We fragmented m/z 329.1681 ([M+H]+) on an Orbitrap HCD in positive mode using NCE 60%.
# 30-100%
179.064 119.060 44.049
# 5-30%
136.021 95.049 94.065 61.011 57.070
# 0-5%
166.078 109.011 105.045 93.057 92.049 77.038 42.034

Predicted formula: C19H24N2OS. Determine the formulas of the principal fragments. 179.064 C9H11N2S+; 136.021 C7H6NS+; 44.049 C2H6N+. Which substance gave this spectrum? 1-[2-(4-tert-butylphenoxy)ethyl]-3-phenylthiourea. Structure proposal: C(CNC(=S)Nc1ccccc1)Oc1ccc(C(C)(C)C)cc1.
